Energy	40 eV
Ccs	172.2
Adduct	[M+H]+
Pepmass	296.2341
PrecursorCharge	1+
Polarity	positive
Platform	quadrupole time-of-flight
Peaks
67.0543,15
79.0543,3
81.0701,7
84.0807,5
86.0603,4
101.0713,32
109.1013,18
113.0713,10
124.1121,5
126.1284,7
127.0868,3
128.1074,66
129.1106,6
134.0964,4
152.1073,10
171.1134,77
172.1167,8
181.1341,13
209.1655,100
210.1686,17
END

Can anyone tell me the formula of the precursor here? C16H30N3O2+. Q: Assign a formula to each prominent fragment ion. 209.1655 C12H21N2O+; 181.1341 C10H17N2O+; 171.1134 C8H15N2O2+; 152.1073 C9H14NO+; 128.1074 C7H14NO+; 109.1013 C8H13+; 101.0713 C4H9N2O+; 67.0543 C5H7+. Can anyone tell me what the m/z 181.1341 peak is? C10H17N2O+. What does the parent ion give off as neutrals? C4H9NO (morpholine) to 209.1655. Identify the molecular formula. C16H29N3O2. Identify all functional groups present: tertiary amine; urea; morpholine; pyrrolidine. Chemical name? 2-cyclobutyl-N-[1-(morpholin-4-yl)propan-2-yl]pyrrolidine-1-carboxamide. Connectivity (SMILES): CC(CN1CCOCC1)NC(=O)N1CCCC1C1CCC1.
